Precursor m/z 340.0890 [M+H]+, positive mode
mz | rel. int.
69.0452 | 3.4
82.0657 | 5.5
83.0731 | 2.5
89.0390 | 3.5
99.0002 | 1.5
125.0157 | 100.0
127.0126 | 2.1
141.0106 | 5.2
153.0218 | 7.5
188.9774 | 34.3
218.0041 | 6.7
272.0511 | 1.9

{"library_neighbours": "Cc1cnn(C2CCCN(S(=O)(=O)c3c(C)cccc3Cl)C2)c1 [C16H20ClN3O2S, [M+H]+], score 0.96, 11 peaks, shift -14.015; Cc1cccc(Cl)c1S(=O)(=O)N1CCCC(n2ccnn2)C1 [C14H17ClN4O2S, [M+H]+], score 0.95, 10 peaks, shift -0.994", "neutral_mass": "339.0808", "formula": "C15H18ClN3O2S", "fragments": "218.0041 C8H9ClNO2S+; 188.9774 C7H6ClO2S+; 125.0157 C7H6Cl+; 89.0390 C7H5+; 82.0657 C5H8N+; 69.0452 C3H5N2+", "diagnostic_ions": "125.0157 = chlorobenzyl", "rdbe": "8", "smiles": "Cc1cccc(Cl)c1S(=O)(=O)N1CCC(n2ccnc2)CC1", "name": "1-(2-chloro-6-methylbenzenesulfonyl)-4-(1H-imidazol-1-yl)piperidine", "instrument": "Bruker timsTOF Pro 2", "collision_energy": "40 eV", "ccs": "176.3"}
